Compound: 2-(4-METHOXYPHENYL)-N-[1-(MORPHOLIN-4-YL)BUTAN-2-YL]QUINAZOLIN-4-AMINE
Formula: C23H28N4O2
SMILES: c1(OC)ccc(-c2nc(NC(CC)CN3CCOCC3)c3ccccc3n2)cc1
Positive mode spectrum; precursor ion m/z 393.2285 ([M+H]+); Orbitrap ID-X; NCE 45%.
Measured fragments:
strong (>30%): 100.075 142.122 306.160
medium (5-30%): 237.102 252.113
weak (<5%): 86.060 88.075 393.229
